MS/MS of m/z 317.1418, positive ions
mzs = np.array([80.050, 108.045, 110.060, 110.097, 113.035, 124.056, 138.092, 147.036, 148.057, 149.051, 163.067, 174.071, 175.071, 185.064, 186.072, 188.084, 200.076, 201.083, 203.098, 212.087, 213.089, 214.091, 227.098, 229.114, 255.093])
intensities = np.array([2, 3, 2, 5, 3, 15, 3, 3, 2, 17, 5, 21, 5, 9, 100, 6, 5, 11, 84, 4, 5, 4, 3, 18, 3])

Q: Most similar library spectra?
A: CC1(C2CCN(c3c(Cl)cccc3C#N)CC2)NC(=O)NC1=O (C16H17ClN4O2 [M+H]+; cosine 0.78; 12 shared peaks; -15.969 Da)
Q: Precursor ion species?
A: [M+H]+
Q: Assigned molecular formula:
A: C16H17FN4O2
Q: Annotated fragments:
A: 203.098 C12H12FN2+; 186.072 C12H9FN+; 174.071 C11H9FN+
Q: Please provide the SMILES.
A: CC1(C2CCN(c3cccc(F)c3C#N)CC2)NC(=O)NC1=O
Q: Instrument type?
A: Bruker timsTOF Pro 2
Q: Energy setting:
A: 40 eV
